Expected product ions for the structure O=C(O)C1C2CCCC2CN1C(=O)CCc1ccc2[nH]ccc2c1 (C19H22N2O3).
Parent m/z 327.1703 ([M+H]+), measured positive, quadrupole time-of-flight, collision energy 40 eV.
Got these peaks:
**>30%** 110.097 [C7H12N+], 130.066 [C9H8N+]
**5-30%** 156.103 [C8H14NO2+]
**<5%** 144.082 [C10H10N+], 172.077 [C11H10NO+]
CCS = 178.9
